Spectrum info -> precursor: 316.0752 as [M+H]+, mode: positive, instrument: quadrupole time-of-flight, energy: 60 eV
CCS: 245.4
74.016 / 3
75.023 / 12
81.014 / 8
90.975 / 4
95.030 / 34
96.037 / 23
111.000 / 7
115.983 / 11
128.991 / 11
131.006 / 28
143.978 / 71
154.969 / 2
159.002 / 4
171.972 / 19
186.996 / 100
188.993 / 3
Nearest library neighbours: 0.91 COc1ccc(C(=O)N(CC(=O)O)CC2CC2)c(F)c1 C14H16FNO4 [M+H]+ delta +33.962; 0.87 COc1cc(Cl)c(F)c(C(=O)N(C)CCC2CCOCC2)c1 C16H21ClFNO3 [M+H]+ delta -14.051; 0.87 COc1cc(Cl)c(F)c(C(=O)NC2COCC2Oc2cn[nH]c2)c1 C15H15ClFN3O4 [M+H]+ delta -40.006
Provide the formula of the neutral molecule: C14H15ClFNO4
Q: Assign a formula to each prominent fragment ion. 186.996 C8H5ClFO2+; 143.978 C6H2ClFO+; 131.006 C6H5ClF+; 96.037 C6H5F+; 95.030 C6H4F+
What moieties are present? carboxylic acid, amide, methoxy, benzene ring, piperidine, aryl fluoride, aryl chloride
Please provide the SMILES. COc1cc(F)c(C(=O)N2CCCC(C(=O)O)C2)c(Cl)c1
